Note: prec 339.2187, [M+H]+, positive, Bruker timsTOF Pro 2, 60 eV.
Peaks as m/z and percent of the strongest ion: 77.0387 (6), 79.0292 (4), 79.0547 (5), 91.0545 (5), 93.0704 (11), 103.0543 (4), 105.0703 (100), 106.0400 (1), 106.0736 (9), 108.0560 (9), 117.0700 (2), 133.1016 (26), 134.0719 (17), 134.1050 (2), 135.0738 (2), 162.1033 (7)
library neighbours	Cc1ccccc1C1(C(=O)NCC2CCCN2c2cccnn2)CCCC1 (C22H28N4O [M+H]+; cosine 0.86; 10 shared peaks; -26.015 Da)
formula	C20H26N4O
precursor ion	C20H27N4O+
groups	amide; benzene ring; piperidine; pyrimidine
name	2-methyl-2-(4-methylphenyl)-N-[1-(pyrimidin-2-yl)piperidin-3-yl]propanamide
smiles	Cc1ccc(C(C)(C)C(=O)NC2CCCN(c3ncccn3)C2)cc1
